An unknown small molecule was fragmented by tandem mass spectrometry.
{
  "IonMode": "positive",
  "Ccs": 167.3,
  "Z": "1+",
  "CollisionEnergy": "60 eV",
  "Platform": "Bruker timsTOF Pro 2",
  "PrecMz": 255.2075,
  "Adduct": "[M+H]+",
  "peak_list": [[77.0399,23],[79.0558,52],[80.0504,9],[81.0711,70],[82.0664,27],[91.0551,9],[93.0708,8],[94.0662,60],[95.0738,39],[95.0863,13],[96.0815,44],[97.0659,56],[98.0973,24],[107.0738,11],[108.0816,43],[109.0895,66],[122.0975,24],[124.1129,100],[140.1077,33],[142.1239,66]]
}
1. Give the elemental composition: C14H26N2O2
2. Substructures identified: amide, alcohol, tertiary amine, piperidine
3. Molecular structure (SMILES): CC(O)C1CCN(CC(=O)NC2CCCC2)CC1
